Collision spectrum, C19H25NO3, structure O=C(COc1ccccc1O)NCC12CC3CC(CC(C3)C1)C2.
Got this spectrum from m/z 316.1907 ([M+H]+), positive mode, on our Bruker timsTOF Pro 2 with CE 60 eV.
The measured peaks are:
67.0543 9 C5H7+
77.0390 44 C6H5+
79.0546 53 C6H7+
81.0703 34 C6H9+
91.0546 58 C7H7+
93.0700 70 C7H9+
95.0858 10 C7H11+
105.0699 29
106.0774 8 C8H10+
107.0860 47 C8H11+
119.0871 7 C9H11+
121.1019 9 C9H13+
133.1023 8 C10H13+
135.1176 100 C10H15+
149.1332 24 C11H17+
192.1391 13 C12H18NO+
